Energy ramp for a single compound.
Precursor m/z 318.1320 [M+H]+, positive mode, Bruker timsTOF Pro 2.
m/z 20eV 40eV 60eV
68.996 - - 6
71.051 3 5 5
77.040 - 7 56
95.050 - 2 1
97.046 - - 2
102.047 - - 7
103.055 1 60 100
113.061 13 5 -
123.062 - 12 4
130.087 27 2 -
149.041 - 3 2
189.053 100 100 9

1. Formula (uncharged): C15H18F3NO3
2. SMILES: CC(NC(=O)CC1CCCO1)c1ccc(OC(F)(F)F)cc1
